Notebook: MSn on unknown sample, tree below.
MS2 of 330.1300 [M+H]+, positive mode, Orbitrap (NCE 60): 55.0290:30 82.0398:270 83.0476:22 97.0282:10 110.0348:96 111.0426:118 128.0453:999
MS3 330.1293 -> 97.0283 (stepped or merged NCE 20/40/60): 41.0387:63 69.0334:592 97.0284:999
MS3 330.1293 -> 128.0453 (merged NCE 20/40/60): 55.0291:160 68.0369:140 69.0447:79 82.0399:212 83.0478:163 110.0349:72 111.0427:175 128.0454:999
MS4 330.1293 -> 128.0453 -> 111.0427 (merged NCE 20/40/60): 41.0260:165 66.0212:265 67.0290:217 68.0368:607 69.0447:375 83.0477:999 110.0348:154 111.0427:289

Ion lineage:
C13H20N3O7+ -(C8H15N3O5)-> C5H5O2+
C13H20N3O7+ -(C9H14O5)-> C4H6N3O2+ -(HO)-> C4H5N3O+
Neutral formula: C13H19N3O7. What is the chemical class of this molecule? Pyrimidine nucleosides. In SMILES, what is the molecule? CC(C)C(=O)OCC1OC(n2ccc(NO)nc2=O)C(O)C1O.
